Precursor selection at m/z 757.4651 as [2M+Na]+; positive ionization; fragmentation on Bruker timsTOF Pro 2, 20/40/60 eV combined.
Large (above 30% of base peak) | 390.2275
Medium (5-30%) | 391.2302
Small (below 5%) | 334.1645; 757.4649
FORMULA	C21H29N5O
SMILES	N1(c2ccc(NC(=O)c3cc(C4CC4)n(C(C)(C)C)n3)nc2)CCCCC1
